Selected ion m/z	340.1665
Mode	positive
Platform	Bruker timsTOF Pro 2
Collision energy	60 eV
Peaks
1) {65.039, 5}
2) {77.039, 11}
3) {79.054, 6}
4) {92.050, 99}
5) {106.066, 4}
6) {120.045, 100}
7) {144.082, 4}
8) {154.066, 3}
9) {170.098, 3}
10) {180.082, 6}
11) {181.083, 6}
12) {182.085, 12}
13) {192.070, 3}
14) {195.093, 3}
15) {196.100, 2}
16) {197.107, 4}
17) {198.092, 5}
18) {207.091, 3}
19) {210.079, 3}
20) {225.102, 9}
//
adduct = [M+H]+
formula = C19H21N3O3
smiles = Cc1cncc(C(=O)Nc2cc(C(=O)N3CCOCC3)ccc2C)c1
name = 5-methyl-N-[2-methyl-5-(morpholine-4-carbonyl)phenyl]pyridine-3-carboxamide
